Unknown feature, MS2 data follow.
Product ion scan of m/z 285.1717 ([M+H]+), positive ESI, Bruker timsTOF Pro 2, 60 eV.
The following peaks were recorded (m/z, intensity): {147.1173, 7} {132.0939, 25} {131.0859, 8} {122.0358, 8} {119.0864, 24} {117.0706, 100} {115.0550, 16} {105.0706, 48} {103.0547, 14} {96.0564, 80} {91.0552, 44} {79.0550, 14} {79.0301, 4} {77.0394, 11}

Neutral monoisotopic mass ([M+H]+): 285.1717 - 1.0073 = 284.1644 Da
Taking C16H20N4O from the 16 candidates at 10 ppm (+2.5 ppm error, RDBE 9).
Interpretation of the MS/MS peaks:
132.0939 C10H12+, loss of C6H9N4O
117.0706 C9H9+, loss of C7H12N4O
105.0706 C8H9+, loss of C8H12N4O
96.0564 C4H6N3+, loss of C12H15NO
91.0552 C7H7+, loss of C9H14N4O; benzyl/tropylium
Annotation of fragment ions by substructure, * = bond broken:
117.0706 *c1ccc(C(C)C)cc1
96.0564 *Nc1cccnn1
Best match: 3-{1-[4-(propan-2-yl)phenyl]ethyl}-1-(pyridazin-3-yl)urea (C16H20N4O), SMILES CC(C)c1ccc(C(C)NC(=O)Nc2cccnn2)cc1
